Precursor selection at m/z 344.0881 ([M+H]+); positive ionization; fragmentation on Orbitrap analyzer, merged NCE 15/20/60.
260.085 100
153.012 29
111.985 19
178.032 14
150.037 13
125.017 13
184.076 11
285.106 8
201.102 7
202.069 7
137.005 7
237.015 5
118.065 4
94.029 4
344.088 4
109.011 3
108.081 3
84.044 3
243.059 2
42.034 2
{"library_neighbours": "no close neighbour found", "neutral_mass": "343.0813", "candidate_formulas": "C9H18F4NO6P (+0.1 ppm), C17H17N3OS2 (-1.4 ppm), C14H18FN3O2S2 (-4.7 ppm); 46 CHNOPSFCl formulas within 5 ppm", "formula": "C17H17N3OS2", "name": "6-methyl-N-(2-methylphenyl)-4-(2-thienyl)-2-thioxo-1,2,3,4-tetrahydro-5-pyrimidinecarboxamide", "smiles": "CC1=C(C(=O)Nc2ccccc2C)C(c2cccs2)NC(=S)N1"}
